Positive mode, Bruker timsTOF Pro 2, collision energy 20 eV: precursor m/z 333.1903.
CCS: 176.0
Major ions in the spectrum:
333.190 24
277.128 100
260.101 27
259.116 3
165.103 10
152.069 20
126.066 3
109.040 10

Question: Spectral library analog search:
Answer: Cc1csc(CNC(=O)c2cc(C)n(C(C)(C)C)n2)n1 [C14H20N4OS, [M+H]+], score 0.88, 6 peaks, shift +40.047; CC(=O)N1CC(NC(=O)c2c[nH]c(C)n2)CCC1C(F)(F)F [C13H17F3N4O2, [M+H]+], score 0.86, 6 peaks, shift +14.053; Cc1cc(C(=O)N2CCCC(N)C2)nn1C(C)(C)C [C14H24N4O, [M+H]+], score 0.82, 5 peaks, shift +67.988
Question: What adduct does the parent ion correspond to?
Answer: [M+H]+
Question: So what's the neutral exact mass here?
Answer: 332.1824
Question: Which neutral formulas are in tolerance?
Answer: C10H21FN10O2 (-0.8 ppm), C15H23F3N4O (+1.9 ppm), C9H26ClFN8O2 (-6.3 ppm), C15H29ClN4S (+8.7 ppm); 28 CHNOPSFCl formulas within 10 ppm
Question: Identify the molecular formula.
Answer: C15H23F3N4O
Question: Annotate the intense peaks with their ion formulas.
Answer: 277.128 C11H16F3N4O+; 260.101 C11H13F3N3O+; 165.103 C9H13N2O+; 152.069 C6H9F3N+; 109.040 C5H5N2O+
Question: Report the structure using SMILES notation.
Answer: Cc1cc(C(=O)N2CC(N)CCC2C(F)(F)F)nn1C(C)(C)C
Question: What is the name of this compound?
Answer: 1-(1-tert-butyl-5-methyl-1H-pyrazole-3-carbonyl)-6-(trifluoromethyl)piperidin-3-amine
